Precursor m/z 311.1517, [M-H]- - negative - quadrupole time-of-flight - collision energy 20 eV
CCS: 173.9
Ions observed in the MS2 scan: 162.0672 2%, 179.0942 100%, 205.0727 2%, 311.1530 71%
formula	C17H20N4O2
smiles	Cc1ccc(CC(=O)NC2CCN(c3ncc[nH]c3=O)C2)cc1
